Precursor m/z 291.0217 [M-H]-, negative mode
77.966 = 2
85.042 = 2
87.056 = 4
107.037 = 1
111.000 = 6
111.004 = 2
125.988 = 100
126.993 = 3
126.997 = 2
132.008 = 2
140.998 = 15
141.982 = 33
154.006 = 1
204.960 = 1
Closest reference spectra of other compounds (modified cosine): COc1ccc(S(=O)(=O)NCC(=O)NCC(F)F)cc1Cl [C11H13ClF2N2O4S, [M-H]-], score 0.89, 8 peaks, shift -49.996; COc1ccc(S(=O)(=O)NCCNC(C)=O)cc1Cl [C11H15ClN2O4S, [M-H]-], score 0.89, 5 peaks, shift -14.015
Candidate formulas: C10H13ClN2O4S (+1.8 ppm), C8H10ClFN6OS (-6.7 ppm), C12H11ClF2O4 (-8.3 ppm); 70 CHNOPSFCl formulas within 10 ppm
Molecular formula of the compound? C10H13ClN2O4S
Give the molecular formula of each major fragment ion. 111.000 C6H4Cl-, 87.056 C3H7N2O-
What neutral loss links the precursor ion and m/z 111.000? C4H8N2O4S
Moieties: amide; methoxy; sulfonamide; benzene ring; aryl chloride
Molecular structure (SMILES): COc1ccc(S(=O)(=O)NC(C)C(N)=O)cc1Cl
Putative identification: (2S)-2-(3-chloro-4-methoxybenzenesulfonamido)propanamide
Which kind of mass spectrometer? Bruker timsTOF Pro 2
CE: 60 eV
CCS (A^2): 162.6
